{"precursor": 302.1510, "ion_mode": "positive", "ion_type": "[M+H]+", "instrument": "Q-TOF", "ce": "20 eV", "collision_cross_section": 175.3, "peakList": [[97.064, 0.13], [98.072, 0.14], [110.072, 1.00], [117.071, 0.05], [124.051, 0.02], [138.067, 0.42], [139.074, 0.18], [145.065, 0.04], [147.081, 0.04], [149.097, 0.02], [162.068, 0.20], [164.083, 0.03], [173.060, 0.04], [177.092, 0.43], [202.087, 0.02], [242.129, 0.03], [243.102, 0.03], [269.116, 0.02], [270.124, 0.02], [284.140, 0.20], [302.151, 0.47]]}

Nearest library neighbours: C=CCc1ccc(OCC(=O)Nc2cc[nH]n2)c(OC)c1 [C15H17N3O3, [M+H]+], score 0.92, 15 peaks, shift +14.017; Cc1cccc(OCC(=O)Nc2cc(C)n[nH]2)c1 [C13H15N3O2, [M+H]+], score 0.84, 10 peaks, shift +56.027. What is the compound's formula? C16H19N3O3. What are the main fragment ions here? 284.140 C16H18N3O2+; 177.092 C11H13O2+; 139.074 C8H11O2+; 138.067 C6H8N3O+; 117.071 C9H9+; 110.072 C5H8N3+; 98.072 C4H8N3+; 97.064 C6H9O+. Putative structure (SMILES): c1(OCC(=O)Nc2ccn(C)n2)ccc(CC=C)cc1OC.
